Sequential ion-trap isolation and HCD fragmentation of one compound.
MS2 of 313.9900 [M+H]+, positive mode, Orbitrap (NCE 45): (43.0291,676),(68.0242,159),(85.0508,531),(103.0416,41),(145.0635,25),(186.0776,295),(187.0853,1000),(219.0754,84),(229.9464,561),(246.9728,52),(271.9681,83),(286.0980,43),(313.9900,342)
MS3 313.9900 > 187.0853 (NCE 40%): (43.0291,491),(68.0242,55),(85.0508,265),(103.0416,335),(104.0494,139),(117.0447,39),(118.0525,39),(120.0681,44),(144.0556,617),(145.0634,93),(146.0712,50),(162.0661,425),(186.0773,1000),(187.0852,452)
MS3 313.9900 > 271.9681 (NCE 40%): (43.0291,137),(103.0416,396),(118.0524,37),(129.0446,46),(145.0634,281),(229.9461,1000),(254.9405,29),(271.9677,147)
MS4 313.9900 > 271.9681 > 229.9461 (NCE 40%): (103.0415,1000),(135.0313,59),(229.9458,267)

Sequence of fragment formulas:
C9H9IN5+ -(I)-> C9H9N5+
C9H9IN5+ -(CH2N2)-> C8H7IN3+ -(CH2N2)-> C7H5IN+
Molecular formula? C9H8IN5
Translate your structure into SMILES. Nc1nc(N)nc(-c2ccc(I)cc2)n1
Assigned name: 6-(4-iodophenyl)-1,3,5-triazine-2,4-diamine
